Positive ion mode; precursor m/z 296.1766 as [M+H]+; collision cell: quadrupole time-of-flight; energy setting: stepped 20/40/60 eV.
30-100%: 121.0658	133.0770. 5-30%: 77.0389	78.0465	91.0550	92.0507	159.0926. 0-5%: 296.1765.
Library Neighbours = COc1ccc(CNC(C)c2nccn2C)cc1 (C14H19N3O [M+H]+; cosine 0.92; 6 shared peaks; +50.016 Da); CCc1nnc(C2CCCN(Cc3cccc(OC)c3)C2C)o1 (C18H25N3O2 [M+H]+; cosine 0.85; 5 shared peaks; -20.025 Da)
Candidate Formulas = C18H21N3O (+2.9 ppm), C12H23F2N3O3 (-4.8 ppm), C14H27ClFNO2 (-7.2 ppm), C15H25N3OS (-8.5 ppm); 14 CHNOPSFCl formulas within 10 ppm
Formula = C18H21N3O
Smiles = COc1ccc(CNC(C)c2nc3ccccc3n2C)cc1
